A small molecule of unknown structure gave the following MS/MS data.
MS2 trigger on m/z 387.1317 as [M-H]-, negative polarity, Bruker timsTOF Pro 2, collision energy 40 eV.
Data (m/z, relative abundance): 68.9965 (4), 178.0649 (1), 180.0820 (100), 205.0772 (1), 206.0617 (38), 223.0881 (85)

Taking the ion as [M-H]-, the neutral mass is 387.1317 + 1.0073 = 388.1390 Da.
Formula: C21H19F3N2O2, -2.3 ppm, RDBE 12 (one of 130 candidates at 10 ppm).
Taking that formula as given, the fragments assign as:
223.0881 C14H11N2O-, loss of C7H7F3O
206.0617 C14H8NO-, loss of C7H10F3NO
180.0820 C13H10N-, loss of C8H8F3NO2
68.9965 CF3-, loss of C20H18N2O2
Substructures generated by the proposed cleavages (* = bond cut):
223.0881 *N(*)C(=O)Cc1cccc2c1[nH]c1ccccc12
206.0617 *C(=O)Cc1cccc2c1[nH]c1ccccc12
180.0820 *Cc1cccc2c1[nH]c1ccccc12
68.9965 *C(F)(F)F
Best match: 2-(9H-carbazol-1-yl)-1-[5-hydroxy-5-(trifluoromethyl)-2-azabicyclo[2.2.1]heptan-2-yl]ethan-1-one (C21H19F3N2O2), SMILES O=C(Cc1cccc2c1[nH]c1ccccc12)N1CC2CC1CC2(O)C(F)(F)F
